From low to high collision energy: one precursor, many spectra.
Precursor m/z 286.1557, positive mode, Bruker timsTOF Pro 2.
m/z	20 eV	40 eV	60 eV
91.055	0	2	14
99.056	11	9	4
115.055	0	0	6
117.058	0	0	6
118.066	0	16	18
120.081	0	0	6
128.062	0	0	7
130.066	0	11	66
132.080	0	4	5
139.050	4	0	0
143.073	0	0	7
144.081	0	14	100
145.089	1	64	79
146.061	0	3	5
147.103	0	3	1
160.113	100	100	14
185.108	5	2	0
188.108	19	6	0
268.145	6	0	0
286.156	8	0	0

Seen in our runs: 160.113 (C11H14N+) tops the low-energy scan, 144.081 (C10H10N+) tops the high-energy scan.
Question: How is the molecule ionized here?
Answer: [M+H]+
Question: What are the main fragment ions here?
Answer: 188.108 C12H14NO+, 160.113 C11H14N+, 145.089 C10H11N+, 144.081 C10H10N+, 130.066 C9H8N+, 118.066 C8H8N+, 99.056 C4H7N2O+, 91.055 C7H7+
Question: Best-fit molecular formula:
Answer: C16H19N3O2
Question: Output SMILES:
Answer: Cc1cc(NC(=O)CNc2cccc3c2CCCC3)no1
